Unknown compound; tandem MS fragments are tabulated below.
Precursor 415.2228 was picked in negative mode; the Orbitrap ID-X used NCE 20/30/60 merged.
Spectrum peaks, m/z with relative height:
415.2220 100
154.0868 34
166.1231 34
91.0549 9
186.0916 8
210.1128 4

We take [M-H]-, so the intact neutral weighs 415.2228 + 1.0073 = 416.2301 Da.
Note: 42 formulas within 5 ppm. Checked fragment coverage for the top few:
C17H33N6O4P 0.0 ppm, 100%
C23H32N2O5 -2.5 ppm, 100%
C19H28N8O3 +3.9 ppm, 100%
Fragment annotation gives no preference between C23H32N2O5 and C19H28N8O3; C23H32N2O5 is the formula (-2.5 ppm, RDBE 9).
Subformula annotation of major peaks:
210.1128 C11H16NO3-, loss of C12H15NO2
186.0916 C12H12NO-, loss of C11H19NO4
166.1231 C10H16NO-, loss of C13H15NO4
154.0868 C8H12NO2-, loss of C15H19NO3
91.0549 C7H7-, loss of C16H24N2O5
It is Ramipril (Altace), C23H32N2O5; SMILES string CCOC(=O)C(CCc1ccccc1)NC(C)C(=O)N1C(C(=O)O)CC2CCCC21.
Any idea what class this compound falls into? Amino acids, peptides, and analogues
